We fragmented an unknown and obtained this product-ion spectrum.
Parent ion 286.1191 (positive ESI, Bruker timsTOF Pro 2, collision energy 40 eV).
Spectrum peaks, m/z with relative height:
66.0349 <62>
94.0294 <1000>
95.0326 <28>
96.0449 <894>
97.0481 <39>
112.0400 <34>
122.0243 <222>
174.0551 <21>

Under [M+H]+, neutral M equals 286.1191 - 1.0073 = 285.1118 Da.
Candidate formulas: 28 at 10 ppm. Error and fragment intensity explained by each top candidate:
C8H15N9OS -0.7 ppm, 97%
C15H15N3O3 +1.7 ppm, 98%
C12H16FN3O4 -2.3 ppm, 97%
C13H20NO4P -4.1 ppm, 97%
C10H16ClN7O +4.7 ppm, 97%
Selected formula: C15H15N3O3 (error +1.7 ppm, RDBE 10).
Explained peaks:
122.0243 C6H4NO2+, loss of C9H12N2O
112.0400 C5H6NO2+, loss of C10H10N2O
96.0449 C5H6NO+, loss of C10H10N2O2
94.0294 C5H4NO+, loss of C10H12N2O2
66.0349 C4H4N+, loss of C11H12N2O3
Putative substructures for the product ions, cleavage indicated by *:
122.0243 *C(=O)c1cccc(=O)[nH]1
112.0400 *OC1CCN(C(*)=O)C1
66.0349 *C1CCN(*)C1
Compound: O=C(c1cccc(=O)[nH]1)N1CCC(Oc2ccncc2)C1; Formula: C15H15N3O3
